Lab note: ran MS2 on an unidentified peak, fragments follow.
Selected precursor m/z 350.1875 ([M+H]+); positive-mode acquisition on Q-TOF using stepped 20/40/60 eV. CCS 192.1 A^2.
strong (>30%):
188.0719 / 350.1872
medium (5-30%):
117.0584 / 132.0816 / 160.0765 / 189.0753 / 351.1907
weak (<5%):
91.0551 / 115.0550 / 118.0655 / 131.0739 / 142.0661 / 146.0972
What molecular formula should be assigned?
C21H23N3O2
Give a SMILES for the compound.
CN1C(=O)CCc2cc(C(=O)NCC3(c4ccccn4)CCC3)ccc21
